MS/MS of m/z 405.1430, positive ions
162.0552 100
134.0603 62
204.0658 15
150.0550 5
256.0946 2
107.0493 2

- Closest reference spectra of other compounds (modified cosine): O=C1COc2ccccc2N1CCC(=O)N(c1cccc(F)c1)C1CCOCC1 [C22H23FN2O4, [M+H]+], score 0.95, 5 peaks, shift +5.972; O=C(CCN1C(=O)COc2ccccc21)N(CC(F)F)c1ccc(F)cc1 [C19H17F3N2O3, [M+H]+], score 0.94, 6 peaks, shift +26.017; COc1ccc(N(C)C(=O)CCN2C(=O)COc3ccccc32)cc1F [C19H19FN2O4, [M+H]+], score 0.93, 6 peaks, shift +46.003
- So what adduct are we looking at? [M+H]+
- Formulas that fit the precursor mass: C21H19F3N2O3 (+2.3 ppm), C11H17F5N8O3 (+3.3 ppm), C10H19F3N8O6 (-5.5 ppm); 163 CHNOPSFCl formulas within 10 ppm
- Give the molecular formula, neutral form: C21H19F3N2O3
- Peak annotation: 204.0658 C11H10NO3+, 162.0552 C9H8NO2+, 150.0550 C8H8NO2+, 134.0603 C8H8NO+
- Proposed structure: c1cccc2c1OCC(=O)N2CCC(=O)N1CCCc2cc(C(F)(F)F)ccc21
- Instrument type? Bruker timsTOF Pro 2
- CE: 40 eV
- Collision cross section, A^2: 193.7
